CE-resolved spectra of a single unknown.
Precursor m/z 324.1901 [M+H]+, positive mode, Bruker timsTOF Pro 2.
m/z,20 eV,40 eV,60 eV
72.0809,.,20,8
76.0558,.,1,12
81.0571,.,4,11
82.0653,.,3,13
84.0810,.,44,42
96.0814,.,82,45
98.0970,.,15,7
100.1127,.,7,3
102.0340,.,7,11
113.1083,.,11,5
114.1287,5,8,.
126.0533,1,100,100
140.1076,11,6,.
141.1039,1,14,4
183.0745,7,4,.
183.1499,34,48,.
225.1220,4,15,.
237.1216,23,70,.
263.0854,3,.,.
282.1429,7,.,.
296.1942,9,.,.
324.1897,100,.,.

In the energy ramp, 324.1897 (C14H25F3N3O2+) starts as the base peak and 126.0533 (C4H7F3N+) ends as it.
Assign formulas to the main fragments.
237.1216 C10H16F3N2O+, 225.1220 C9H16F3N2O+, 183.1499 C10H19N2O+, 141.1039 C7H13N2O+, 140.1076 C8H14NO+, 126.0533 C4H7F3N+, 113.1083 C6H13N2+, 98.0970 C6H12N+
From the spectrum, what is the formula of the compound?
C14H24F3N3O2
Structure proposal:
CC(C)N1C(=O)CN(CC(=O)N(C)CC(F)(F)F)CC1(C)C
